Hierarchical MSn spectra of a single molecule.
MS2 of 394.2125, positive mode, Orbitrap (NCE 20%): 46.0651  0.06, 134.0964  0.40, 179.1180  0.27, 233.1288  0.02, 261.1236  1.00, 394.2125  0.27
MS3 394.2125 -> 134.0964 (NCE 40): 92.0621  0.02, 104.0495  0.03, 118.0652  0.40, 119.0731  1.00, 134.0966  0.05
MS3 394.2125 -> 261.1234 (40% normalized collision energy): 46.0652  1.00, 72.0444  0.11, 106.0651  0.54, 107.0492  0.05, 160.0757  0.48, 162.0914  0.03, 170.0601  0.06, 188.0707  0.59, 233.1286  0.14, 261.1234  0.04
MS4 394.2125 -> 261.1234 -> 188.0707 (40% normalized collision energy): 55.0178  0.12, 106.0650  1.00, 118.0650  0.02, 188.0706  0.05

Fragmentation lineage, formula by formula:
C23H28N3O3+ -(C14H16N2O3)-> C9H12N+
C23H28N3O3+ -(C9H11N)-> C14H17N2O3+ -(C3H7NO)-> C11H10NO2+
Question: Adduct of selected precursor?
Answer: [M+H]+
Question: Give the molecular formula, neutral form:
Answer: C23H27N3O3
Question: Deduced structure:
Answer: CCc1ccccc1N1CC(C(=O)Nc2ccc(CC(=O)N(C)C)cc2)CC1=O
